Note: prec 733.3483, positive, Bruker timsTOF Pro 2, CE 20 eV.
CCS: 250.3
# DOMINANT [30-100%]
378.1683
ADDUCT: [2M+Na]+
FORMULA: C21H25NO4
